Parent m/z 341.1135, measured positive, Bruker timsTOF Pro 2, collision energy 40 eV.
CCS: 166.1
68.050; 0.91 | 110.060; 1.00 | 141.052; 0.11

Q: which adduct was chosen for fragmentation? [M+H]+. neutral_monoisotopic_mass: 340.1057. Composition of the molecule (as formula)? C16H18F2N2O2S. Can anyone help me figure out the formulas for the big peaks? 141.052 C8H7F2+, 110.060 C6H8NO+, 68.050 C4H6N+. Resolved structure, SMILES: c1cc(C(C)NC(=O)CSCc2c(C)noc2C)cc(F)c1F.
